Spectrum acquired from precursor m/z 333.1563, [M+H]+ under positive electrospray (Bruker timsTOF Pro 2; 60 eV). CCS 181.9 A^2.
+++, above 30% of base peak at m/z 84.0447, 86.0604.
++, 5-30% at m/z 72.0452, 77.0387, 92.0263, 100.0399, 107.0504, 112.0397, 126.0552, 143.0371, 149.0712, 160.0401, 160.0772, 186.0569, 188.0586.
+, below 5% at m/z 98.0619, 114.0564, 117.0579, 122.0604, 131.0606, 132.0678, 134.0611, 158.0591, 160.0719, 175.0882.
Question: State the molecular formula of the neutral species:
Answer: C16H20N4O4
Question: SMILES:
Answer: CNC(=O)CCNC(=O)CCc1nc(-c2ccc(OC)cc2)no1
